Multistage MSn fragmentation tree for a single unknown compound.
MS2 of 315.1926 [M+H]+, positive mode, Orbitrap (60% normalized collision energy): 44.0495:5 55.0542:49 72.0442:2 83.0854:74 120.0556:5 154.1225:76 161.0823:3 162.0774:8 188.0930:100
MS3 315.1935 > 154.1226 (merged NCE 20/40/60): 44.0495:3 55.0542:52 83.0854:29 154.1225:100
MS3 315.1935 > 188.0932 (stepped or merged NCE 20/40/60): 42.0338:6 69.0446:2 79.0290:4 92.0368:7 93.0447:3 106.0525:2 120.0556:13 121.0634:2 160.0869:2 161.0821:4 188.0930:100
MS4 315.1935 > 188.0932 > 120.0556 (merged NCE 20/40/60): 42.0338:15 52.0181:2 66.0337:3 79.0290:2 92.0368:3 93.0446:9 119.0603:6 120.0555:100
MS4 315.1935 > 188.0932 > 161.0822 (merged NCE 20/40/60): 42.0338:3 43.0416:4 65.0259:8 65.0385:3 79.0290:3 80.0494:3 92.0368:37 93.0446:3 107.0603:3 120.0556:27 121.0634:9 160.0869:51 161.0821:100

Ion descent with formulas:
C16H23N6O+ -(C7H7N5)-> C9H16NO+
C16H23N6O+ -(C7H13NO)-> C9H10N5+ -(C3H4N2)-> C6H6N3+
C16H23N6O+ -(C7H13NO)-> C9H10N5+ -(CHN)-> C8H9N4+
{"formula": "C16H22N6O", "name": "N-(2-((6-(1H-pyrazol-1-yl)pyridazin-3-yl)amino)ethyl)cyclohexanecarboxamide", "smiles": "O=C(NCCNc1ccc(-n2cccn2)nn1)C1CCCCC1"}
